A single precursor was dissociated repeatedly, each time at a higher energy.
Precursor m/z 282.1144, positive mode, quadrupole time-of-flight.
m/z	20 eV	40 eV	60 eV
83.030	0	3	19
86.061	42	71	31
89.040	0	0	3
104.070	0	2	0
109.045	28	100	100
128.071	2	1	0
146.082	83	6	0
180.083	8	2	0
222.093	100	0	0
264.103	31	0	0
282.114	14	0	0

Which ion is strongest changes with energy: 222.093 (C12H13FNO2+) at the low end, 109.045 (C7H6F+) at the high end.
1. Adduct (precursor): [M+H]+
2. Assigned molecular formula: C14H16FNO4
3. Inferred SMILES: O=C(O)CC1COCCN1C(=O)Cc1cccc(F)c1
